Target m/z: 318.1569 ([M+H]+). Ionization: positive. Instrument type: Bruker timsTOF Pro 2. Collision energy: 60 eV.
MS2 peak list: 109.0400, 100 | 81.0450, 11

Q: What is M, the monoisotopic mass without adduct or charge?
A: 317.1488
Q: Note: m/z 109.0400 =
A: C5H5N2O+
Q: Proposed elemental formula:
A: C15H19N5O3
Q: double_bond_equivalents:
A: 9
Q: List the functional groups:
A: amide; morpholine; imidazole
Q: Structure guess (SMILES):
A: C1COC(C)C(c2nc(C3CC3)no2)N1C(=O)c1cn(C)cn1
